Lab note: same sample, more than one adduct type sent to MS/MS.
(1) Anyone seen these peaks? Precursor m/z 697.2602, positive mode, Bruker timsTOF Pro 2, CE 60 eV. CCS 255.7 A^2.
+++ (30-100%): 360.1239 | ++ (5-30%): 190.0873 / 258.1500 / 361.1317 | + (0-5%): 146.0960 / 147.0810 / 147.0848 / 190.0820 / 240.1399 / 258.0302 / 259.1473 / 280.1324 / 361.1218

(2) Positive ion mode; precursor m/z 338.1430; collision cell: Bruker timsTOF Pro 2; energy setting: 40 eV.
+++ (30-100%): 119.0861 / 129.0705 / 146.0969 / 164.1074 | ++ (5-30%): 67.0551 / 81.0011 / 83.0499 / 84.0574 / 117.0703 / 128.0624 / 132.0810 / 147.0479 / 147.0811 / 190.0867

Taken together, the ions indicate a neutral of 337.1355 from 697.2602 as [2M+Na]+; 337.1357 from 338.1430 as [M+H]+.
formula	C17H23NO4S
fragments	from the [M+H]+ precursor, 164.1074 C10H14NO+; 146.0969 C10H12N+; 129.0705 C10H9+; 119.0861 C9H11+; 117.0703 C9H9+
smiles	OCC1c2ccccc2CCN1C(=O)CC1(CS(C)(=O)=O)CC1
